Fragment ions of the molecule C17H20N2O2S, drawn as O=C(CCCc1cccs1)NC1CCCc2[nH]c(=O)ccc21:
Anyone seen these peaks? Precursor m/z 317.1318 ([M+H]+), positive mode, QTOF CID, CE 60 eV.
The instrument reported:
# S (above 30% of base peak)
103.0554,130.0660 [C9H8N+],148.0765 [C9H10NO+]
# M (5-30%)
77.0400,104.0544,120.0820 [C8H10N+],131.0499 [C9H7O+],133.0530 [C8H7NO+]
